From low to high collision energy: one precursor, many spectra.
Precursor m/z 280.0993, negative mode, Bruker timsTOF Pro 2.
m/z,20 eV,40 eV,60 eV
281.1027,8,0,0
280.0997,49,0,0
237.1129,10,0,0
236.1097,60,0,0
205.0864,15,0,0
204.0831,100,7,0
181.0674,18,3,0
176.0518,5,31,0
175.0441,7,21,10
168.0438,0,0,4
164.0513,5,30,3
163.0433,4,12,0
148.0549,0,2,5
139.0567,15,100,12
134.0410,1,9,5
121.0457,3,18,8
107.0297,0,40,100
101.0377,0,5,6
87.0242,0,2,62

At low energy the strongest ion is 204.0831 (C12H11FNO-), but at high energy 107.0297 (C7H4F-) outgrows it.
{"adduct": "[M-H]-", "formula": "C14H16FNO4", "smiles": "COCc1cc(C(=O)N(CC(=O)O)C2CC2)ccc1F"}
